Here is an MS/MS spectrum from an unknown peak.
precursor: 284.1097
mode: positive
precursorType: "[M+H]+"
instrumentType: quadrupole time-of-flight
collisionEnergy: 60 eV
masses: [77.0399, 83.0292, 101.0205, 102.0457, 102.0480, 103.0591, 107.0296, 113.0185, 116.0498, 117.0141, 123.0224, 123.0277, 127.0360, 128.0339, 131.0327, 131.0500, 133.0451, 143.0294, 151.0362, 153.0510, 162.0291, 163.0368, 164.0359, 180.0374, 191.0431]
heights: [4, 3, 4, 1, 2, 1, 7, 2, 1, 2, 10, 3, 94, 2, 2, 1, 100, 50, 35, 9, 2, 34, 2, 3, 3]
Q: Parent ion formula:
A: C14H16F2NO3+
Q: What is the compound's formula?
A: C14H15F2NO3
Q: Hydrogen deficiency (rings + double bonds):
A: 7
Q: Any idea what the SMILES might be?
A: CCN(CC(=O)O)C(=O)C1CC1c1ccc(F)c(F)c1
